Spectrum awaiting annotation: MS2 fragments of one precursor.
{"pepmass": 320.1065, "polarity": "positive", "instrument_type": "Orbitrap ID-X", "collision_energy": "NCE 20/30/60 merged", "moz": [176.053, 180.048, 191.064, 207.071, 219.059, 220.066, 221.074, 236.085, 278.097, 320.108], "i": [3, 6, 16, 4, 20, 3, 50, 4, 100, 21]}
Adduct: [M+H]+
Formula: C15H17N3O3S
Name: N-Acetyl-N-(2-methyl-4-oxo-5,6,7,8-tetrahydro[1]benzothieno[2,3-d]pyrimidin-3(4H)-yl)acetamide
Smiles: CC(=O)N(C(C)=O)n1c(C)nc2sc3c(c2c1=O)CCCC3
